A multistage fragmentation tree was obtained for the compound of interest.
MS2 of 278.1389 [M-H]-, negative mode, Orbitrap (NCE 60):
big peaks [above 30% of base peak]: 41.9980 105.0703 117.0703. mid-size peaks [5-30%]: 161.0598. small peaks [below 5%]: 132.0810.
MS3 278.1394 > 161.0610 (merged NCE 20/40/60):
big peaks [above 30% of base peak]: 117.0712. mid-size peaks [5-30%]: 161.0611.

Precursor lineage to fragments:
C15H20NO4- -(C5H11NO2)-> C10H9O2-
Formula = C15H21NO4
Smiles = Cc1cccc(CC(NC(=O)OC(C)(C)C)C(=O)O)c1
